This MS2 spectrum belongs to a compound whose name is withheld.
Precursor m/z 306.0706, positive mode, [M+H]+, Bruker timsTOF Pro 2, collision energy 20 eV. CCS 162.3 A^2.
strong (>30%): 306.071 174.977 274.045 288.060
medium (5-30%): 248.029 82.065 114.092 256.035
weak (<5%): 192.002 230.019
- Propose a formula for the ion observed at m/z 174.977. C7H2ClF2O+
- What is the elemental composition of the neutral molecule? C13H14ClF2NO3
- Functional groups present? amide; alcohol; methoxy; benzene ring; pyrrolidine; aryl fluoride; aryl chloride
- Can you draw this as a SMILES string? c1(C(=O)N2CC(OC)CC2CO)cc(F)c(Cl)cc1F
